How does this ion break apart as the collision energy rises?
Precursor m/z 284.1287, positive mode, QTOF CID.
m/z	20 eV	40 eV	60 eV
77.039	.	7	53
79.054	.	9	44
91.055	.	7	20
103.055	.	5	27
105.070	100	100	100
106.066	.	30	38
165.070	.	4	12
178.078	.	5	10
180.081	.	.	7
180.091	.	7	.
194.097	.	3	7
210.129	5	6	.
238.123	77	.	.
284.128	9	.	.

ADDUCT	[M+H]+
FORMULA	C17H17NO3
NAME	2-{3-[2-(4-methylphenyl)acetamido]phenyl}acetic acid
SMILES	Cc1ccc(CC(=O)Nc2cccc(CC(=O)O)c2)cc1
